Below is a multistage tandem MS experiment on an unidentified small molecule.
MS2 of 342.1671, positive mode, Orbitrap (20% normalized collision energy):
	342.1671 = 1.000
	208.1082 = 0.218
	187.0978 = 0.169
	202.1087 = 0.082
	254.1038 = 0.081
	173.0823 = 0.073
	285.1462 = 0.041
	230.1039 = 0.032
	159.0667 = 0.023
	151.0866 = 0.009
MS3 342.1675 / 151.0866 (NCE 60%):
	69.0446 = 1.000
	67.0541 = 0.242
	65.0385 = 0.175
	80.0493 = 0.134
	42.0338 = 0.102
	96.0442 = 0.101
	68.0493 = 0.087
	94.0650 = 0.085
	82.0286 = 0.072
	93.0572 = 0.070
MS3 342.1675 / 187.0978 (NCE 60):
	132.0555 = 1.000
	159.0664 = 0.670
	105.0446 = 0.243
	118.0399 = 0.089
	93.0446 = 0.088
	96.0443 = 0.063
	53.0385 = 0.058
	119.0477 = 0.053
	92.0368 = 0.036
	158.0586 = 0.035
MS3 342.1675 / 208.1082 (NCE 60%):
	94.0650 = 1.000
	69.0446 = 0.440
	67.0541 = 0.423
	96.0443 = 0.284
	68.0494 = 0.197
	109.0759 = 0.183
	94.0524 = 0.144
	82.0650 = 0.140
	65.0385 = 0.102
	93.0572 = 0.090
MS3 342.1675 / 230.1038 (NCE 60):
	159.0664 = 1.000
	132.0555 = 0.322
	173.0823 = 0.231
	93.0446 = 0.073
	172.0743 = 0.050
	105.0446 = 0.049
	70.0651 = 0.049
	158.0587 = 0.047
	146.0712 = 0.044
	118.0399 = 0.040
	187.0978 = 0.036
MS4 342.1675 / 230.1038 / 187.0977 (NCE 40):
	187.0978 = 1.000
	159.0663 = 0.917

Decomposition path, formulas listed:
C16H20N7O2+, minus C6H9N3O2 gives C10H11N4+
C16H20N7O2+, minus C6H6N4 gives C10H14N3O2+
{"adduct": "[M+H]+", "formula": "C16H19N7O2", "smiles": "Cn1c(N2CCC(Nc3ncnn4cccc34)C2)cc(=O)n(C)c1=O"}
